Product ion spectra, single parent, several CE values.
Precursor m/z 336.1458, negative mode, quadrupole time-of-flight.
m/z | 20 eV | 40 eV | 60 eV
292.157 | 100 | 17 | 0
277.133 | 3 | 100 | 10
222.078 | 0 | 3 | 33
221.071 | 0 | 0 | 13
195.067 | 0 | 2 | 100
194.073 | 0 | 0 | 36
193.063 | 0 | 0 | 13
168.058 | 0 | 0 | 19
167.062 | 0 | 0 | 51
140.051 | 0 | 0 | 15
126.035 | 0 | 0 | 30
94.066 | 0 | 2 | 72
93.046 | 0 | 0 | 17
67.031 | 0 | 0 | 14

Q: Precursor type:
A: [M-H]-
Q: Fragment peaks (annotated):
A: 292.157 C17H18N5-, 222.078 C12H8N5-, 168.058 C10H6N3-, 93.046 C5H5N2-, 67.031 C3H3N2-
Q: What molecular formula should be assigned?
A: C18H19N5O2
Q: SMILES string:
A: Cc1nn(C)c2nc(C=Cc3ccnn3CC3CC3)cc(C(=O)O)c12
